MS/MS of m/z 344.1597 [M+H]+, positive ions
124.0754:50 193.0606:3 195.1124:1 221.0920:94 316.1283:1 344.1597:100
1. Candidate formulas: C13H22ClN7O2 (+0.2 ppm), C12H22N7O3P (+0.7 ppm), C18H21N3O4 (-2.3 ppm), C9H20F3N9S (+2.8 ppm), C11H26N3O7P (+4.6 ppm); 25 CHNOPSFCl formulas within 5 ppm
2. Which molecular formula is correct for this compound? C18H21N3O4
3. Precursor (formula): C18H22N3O4+
4. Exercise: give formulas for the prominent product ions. 221.0920 C11H13N2O3+; 124.0754 C7H10NO+
5. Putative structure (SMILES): C(=O)(Nc1cccc(OC)c1)Nc1cc(C(=O)OCC)c(C)nc1C
6. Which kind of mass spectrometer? Orbitrap ID-X
7. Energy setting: NCE 20
